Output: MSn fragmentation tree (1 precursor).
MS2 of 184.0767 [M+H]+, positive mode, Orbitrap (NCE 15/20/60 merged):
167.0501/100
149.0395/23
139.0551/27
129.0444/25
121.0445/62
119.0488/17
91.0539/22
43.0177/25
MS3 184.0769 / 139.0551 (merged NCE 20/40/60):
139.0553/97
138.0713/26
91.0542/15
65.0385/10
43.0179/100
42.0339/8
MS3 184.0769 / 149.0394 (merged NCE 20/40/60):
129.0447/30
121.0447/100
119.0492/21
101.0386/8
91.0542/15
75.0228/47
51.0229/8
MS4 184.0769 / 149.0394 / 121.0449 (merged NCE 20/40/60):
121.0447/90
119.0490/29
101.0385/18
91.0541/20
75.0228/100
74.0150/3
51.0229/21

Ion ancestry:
C9H11FNO2+, minus CH3NO gives C8H8FO+
C9H11FNO2+, minus H5NO gives C9H6FO+, minus CO gives C8H6F+
Question: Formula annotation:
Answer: C9H10FNO2
Question: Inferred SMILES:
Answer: c1(C(C)(N)C(=O)O)ccccc1F
